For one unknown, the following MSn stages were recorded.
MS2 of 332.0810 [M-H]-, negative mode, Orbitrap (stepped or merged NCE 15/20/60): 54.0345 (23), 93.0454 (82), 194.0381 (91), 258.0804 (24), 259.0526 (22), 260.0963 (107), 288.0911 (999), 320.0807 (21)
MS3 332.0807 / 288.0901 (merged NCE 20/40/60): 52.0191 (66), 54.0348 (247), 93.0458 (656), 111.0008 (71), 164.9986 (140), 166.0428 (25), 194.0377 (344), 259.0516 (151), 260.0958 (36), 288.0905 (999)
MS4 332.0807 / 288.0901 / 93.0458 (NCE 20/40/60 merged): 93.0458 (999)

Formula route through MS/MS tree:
C16H15ClN3O3-, minus CO2 gives C15H15ClN3O-, minus C10H10ClNO gives C5H5N2-
- Top-ranked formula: C16H16ClN3O3
- Structure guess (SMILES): CCC(NC(=O)c1ccnc(C)n1)(C(=O)O)c1ccc(Cl)cc1
